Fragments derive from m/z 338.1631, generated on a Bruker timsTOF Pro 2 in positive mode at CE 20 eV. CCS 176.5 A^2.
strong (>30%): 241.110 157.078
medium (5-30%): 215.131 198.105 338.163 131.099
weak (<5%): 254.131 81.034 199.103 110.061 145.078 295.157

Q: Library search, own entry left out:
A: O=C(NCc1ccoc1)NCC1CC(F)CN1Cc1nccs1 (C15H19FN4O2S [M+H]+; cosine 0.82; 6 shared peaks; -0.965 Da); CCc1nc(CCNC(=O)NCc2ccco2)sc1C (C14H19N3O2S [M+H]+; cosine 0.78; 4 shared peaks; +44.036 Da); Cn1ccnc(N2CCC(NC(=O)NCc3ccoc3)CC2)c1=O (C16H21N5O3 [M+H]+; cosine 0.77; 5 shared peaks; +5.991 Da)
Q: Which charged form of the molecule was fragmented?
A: [M+H]+
Q: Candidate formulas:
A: C15H20FN5O3 (+2.4 ppm), C12H25Cl2N7 (+2.9 ppm), C15H28FNO2S2 (+3.8 ppm), C11H24F4N3O2P (+4.7 ppm); 38 CHNOPSFCl formulas within 10 ppm
Q: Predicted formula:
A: C15H20FN5O3
Q: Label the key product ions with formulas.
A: 241.110 C10H14FN4O2+, 215.131 C9H16FN4O+, 198.105 C9H13FN3O+, 157.078 C7H10FN2O+, 131.099 C6H12FN2+
Q: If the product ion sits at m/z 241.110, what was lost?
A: C5H7NO
Q: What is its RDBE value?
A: 8
Q: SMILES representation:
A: Cc1nc(CN2CC(F)CC2CNC(=O)NCc2ccco2)no1
